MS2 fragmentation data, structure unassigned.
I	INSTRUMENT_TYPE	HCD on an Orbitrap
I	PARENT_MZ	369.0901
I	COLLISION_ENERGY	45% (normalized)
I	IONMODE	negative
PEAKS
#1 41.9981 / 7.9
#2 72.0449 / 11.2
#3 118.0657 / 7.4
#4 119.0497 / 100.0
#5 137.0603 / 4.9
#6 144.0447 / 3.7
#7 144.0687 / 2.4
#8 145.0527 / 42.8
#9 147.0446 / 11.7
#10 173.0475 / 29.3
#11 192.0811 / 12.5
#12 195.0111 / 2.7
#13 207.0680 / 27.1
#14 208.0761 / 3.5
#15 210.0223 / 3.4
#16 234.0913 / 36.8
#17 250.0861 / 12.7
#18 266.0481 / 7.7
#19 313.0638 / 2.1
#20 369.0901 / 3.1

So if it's [M-H]-, the molecule itself is 369.0901 + 1.0073 = 370.0974 Da.
Taking C19H18N2O4S from the 69 candidates at 5 ppm (-3.7 ppm error, RDBE 12).
Assigned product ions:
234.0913 C16H12NO-, loss of C3H5NO3S
192.0811 C14H10N-, loss of C5H7NO4S
145.0527 C9H7NO-, loss of C10H10NO3S
144.0447 C9H6NO-, loss of C10H11NO3S
118.0657 C8H8N-, loss of C11H9NO4S
72.0449 C3H6NO-, loss of C16H11NO3S
41.9981 CNO-, loss of C18H17NO3S; cyanate
Give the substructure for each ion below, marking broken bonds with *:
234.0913 *c1ccc(-c2c(-c3ccccc3)noc2C)cc1
145.0527 *c1onc(-c2ccccc2)c1*
144.0447 *c1onc(-c2ccccc2)c1*
72.0449 *NC(=O)CC
Chemotaxonomic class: Benzenoids > Benzene and substituted derivatives > Benzenesulfonamides
Answer: Parecoxib; C19H18N2O4S; CCC(=O)NS(=O)(=O)c1ccc(-c2c(-c3ccccc3)noc2C)cc1
